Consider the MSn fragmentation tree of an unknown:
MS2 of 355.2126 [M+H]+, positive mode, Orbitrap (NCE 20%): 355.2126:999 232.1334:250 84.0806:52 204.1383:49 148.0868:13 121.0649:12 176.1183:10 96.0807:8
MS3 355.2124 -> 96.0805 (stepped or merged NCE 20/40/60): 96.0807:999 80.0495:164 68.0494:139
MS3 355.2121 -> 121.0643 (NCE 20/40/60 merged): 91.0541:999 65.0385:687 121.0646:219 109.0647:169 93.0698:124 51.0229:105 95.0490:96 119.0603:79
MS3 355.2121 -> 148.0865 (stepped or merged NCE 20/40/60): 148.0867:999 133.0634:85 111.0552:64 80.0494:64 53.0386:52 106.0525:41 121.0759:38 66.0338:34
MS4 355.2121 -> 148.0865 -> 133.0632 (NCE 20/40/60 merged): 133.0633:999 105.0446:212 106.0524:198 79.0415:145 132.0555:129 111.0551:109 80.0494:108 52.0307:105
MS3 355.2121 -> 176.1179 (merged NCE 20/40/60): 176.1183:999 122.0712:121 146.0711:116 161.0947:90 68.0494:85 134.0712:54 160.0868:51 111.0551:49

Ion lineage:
C20H27N4O2+ -(C14H17N3O2)-> C6H10N+
C20H27N4O2+ -(C12H18N4O)-> C8H9O+
C20H27N4O2+ -(C12H17NO2)-> C8H10N3+ -(CH3)-> C7H7N3+
C20H27N4O2+ -(C10H13NO2)-> C10H14N3+
1. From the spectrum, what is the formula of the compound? C20H26N4O2
2. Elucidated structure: n1cc(C)cnc1N(C)C1CCCN(C(=O)COc2ccccc2C)C1
